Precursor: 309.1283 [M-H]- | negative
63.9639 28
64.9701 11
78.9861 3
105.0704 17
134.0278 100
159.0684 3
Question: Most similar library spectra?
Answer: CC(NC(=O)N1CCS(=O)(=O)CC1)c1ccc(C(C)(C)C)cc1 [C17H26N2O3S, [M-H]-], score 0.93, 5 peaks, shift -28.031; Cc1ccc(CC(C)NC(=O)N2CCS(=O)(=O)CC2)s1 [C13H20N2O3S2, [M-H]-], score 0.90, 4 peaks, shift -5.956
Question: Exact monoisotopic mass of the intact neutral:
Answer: 310.1351
Question: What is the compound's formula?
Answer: C15H22N2O3S
Question: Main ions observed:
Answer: 134.0278 C4H8NO2S-; 105.0704 C8H9-; 63.9639 O2S-
Question: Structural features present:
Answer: sulfone, urea, benzene ring
Question: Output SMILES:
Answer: Cc1ccc(C)c(C(C)NC(=O)N2CCS(=O)(=O)CC2)c1
Question: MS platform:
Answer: Bruker timsTOF Pro 2
Question: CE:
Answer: 40 eV
Question: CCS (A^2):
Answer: 183.2
